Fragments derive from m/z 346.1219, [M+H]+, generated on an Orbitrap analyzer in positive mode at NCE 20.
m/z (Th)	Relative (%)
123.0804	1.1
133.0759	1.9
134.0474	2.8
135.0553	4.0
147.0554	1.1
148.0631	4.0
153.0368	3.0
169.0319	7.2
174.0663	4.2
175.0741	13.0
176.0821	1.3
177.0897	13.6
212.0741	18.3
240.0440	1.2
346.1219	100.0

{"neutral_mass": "345.1147", "fragments": "212.0741 C10H14NO2S+; 177.0897 C9H11N3O+; 175.0741 C9H9N3O+; 174.0663 C9H8N3O+; 169.0319 C8H9O2S+; 148.0631 C8H8N2O+; 135.0553 C7H7N2O+", "formula": "C17H19N3O3S", "groups": "sulfonamide, benzene ring, furan, pyrazole", "smiles": "Cc1ccc(S(=O)(=O)NCCn2cc(-c3ccco3)cn2)cc1C"}
